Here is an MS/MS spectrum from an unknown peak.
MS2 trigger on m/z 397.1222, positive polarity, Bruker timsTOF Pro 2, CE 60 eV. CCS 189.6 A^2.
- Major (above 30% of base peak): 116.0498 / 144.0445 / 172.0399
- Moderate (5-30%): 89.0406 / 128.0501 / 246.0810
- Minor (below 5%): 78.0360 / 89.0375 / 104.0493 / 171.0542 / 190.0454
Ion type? [M+H]+
Formula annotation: C21H20N2O4S
Translate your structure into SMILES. O=C(Nc1cccc(S(=O)(=O)C2CCCC2)c1)c1c[nH]c2ccccc2c1=O
Structure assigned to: N-[3-(cyclopentanesulfonyl)phenyl]-4-oxo-1,4-dihydroquinoline-3-carboxamide
